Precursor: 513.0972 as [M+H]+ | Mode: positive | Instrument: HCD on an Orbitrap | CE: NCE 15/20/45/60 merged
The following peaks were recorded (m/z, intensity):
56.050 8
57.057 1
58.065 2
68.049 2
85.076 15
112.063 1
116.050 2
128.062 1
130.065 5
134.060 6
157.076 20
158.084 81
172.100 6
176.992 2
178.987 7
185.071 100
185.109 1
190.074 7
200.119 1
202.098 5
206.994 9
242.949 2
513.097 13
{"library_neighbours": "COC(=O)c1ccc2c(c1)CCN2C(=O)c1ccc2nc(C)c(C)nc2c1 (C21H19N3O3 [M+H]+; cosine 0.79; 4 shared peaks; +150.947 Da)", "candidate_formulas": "C22H20ClF3N4O3S (+0.5 ppm), C15H20ClF3N10OS2 (-0.9 ppm), C16H28Cl2FN2O9P (+1.1 ppm), C17H15ClF2N10O5 (+3.1 ppm), C17H29Cl2F2N2O5PS (+3.8 ppm); 303 CHNOPSFCl formulas within 5 ppm", "formula": "C22H20ClF3N4O3S", "rdbe": "13", "groups": "amide; sulfonamide; benzene ring; piperazine; pyrazole; trifluoromethyl; aryl chloride", "smiles": "Cc1ccnn1-c1ccc(C(=O)N2CCN(S(=O)(=O)c3ccc(Cl)c(C(F)(F)F)c3)CC2)cc1", "name": "Smurf1-IN-A01"}
